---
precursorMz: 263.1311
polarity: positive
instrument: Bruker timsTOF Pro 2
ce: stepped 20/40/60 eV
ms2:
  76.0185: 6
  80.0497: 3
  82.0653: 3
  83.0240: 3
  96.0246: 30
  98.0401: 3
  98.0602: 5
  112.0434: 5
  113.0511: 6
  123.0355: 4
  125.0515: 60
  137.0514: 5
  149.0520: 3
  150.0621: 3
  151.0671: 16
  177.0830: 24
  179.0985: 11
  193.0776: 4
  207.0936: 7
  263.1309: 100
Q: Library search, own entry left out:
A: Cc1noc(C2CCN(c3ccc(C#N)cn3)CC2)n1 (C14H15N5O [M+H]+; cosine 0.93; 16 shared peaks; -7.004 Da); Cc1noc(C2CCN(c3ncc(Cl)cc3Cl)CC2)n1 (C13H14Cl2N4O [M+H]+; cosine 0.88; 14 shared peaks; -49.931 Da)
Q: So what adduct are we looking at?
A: [M+H]+
Q: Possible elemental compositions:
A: C12H22O4S (-0.2 ppm), C15H19ClN2 (+0.6 ppm), C13H15FN4O (+3.2 ppm), C7H17F3N4O3 (-5.5 ppm); 15 CHNOPSFCl formulas within 10 ppm
Q: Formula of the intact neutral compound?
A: C13H15FN4O
Q: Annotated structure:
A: Cc1noc(C2CCN(c3ncccc3F)CC2)n1
